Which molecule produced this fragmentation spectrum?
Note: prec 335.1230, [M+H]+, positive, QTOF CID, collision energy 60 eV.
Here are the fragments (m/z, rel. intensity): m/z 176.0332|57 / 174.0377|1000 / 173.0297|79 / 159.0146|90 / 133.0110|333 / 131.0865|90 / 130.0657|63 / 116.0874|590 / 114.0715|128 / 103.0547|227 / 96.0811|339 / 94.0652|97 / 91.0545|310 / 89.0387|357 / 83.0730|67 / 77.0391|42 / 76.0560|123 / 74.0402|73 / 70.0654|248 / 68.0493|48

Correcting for [M+H]+, the parent compound comes out at 335.1230 - 1.0073 = 334.1157 Da.
Of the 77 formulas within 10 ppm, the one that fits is C17H19FN2O2S (+1.8 ppm, RDBE 9).
Top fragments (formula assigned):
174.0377 C10H8NS+, loss of C7H12FNO2
116.0874 C6H11FN+, loss of C11H9NO2S
96.0811 C6H10N+, loss of C11H10FNO2S
91.0545 C7H7+, loss of C10H13FN2O2S
89.0387 C7H5+, loss of C10H15FN2O2S
Note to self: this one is c1(C(=O)OC2CCN(CCF)C2)cccc(-c2csc(C)n2)c1, C17H19FN2O2S.
